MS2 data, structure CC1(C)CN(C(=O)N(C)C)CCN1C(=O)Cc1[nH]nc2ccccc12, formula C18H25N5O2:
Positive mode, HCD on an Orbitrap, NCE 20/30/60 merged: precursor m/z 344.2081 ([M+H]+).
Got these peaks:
72.044 / 36 [C3H6NO+]
98.096 / 19 [C6H12N+]
131.060 / 73 [C8H7N2+]
141.102 / 45 [C7H13N2O+]
159.055 / 18 [C9H7N2O+]
186.160 / 57 [C9H20N3O+]
202.098 / 33 [C11H12N3O+]
255.160 / 100 [C15H19N4+]
